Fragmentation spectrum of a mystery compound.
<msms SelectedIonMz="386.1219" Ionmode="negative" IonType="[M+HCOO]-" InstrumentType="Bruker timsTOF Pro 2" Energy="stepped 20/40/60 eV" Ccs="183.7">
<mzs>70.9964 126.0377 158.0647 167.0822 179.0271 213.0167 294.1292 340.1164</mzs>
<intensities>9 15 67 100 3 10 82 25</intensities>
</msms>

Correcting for [M+HCOO]-, the parent compound comes out at 386.1219 - 44.9982 = 341.1237 Da.
At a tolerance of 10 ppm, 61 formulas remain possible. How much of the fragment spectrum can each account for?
C15H23N3O2S2 +1.5 ppm, 100%
C13H28NO3PS2 -3.3 ppm, 99%
C14H28ClNO2S2 -3.8 ppm, 99%
C12H22ClF2N5S -4.6 ppm, 99%
The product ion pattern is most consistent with C15H23N3O2S2 (mass error +1.5 ppm, RDBE 6).
Explained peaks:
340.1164 C15H22N3O2S2-, loss of formic acid from the adduct (CH2O2)
294.1292 C14H20N3O2S-, loss of C2H4O2S
213.0167 C8H9N2OS2-, loss of C8H15NO3
167.0822 C8H11N2O2-, loss of C8H13NO2S2
158.0647 C7H12NOS-, loss of C9H12N2O3S
126.0377 C6H8NS-, loss of C10H16N2O4S
70.9964 C3H3S-, loss of C13H21N3O4S
Likely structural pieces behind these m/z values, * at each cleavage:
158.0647 *SCC(*)C(=O)NC(C)CC
126.0377 *c1sc(CC)nc1C
With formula C15H23N3O2S2, the structure that explains the spectrum is CCc1nc(C)c(C(=O)N2CSCC2C(=O)NC(C)CC)s1.
